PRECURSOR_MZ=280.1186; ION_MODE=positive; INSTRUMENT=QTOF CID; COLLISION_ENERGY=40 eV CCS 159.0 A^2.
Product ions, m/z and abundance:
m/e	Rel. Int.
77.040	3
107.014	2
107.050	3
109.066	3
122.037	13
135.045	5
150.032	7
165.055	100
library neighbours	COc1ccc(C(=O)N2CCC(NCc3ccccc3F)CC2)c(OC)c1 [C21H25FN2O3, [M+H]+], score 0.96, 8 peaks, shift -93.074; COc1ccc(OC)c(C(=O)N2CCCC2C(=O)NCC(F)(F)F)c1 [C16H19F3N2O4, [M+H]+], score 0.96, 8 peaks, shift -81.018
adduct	[M+H]+
formula	C14H17NO5
fragments	165.055 C9H9O3+; 135.045 C8H7O2+; 122.037 C7H6O2+; 77.040 C6H5+
diagnostic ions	135.045 = methylenedioxybenzyl or methoxybenzoyl, 77.040 = phenyl
name	1-(2,4-dimethoxybenzoyl)pyrrolidine-2-carboxylic acid
smiles	C1CCN(C(=O)c2ccc(OC)cc2OC)C1C(=O)O
